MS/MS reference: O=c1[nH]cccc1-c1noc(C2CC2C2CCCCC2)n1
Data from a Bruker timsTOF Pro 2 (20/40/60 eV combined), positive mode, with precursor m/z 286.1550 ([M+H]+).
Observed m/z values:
67.0542 8
77.0385 4
79.0542 12
81.0698 16
83.0490 2
83.0856 3
91.0546 34
105.0703 13
107.0859 8
118.0404 7
133.1015 20
136.0511 43
151.1122 5
190.0616 30
286.1556 100
Collision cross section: 174.2
